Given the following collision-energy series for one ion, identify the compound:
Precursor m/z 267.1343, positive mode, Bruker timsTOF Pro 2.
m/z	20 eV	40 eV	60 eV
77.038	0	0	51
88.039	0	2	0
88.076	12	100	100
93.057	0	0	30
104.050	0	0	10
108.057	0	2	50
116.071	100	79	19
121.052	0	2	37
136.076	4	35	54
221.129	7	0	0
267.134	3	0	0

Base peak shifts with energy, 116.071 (C5H10NO2+) first, then 88.076 (C4H10NO+) at the top of the ramp.
What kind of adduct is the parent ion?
[M+H]+
Exercise: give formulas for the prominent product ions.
136.076 C8H10NO+; 121.052 C7H7NO+; 116.071 C5H10NO2+; 108.057 C7H8O+; 104.050 C7H6N+; 88.076 C4H10NO+; 77.038 C6H5+
Top-ranked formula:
C13H18N2O4
Elucidated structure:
CCN(CC(=O)O)CC(=O)Nc1cccc(OC)c1
